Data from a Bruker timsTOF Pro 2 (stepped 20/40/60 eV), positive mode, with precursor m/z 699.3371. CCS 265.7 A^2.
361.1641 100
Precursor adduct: [2M+Na]+
Mass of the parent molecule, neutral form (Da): 338.1743
Give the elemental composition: C19H22N4O2
Which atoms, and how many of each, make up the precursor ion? C38H44N8NaO4+
